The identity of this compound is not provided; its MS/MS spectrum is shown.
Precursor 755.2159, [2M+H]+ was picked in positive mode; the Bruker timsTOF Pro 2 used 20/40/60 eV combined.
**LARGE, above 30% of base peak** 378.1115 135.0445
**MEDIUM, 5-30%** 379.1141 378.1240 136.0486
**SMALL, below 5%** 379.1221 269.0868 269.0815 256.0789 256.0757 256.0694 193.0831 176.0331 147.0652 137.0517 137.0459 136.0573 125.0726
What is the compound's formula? C17H19N3O5S. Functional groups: sulfonamide, urea, benzene ring. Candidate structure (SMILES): CC(NC(=O)NCc1ccc2c(c1)OCO2)c1cccc(S(N)(=O)=O)c1.
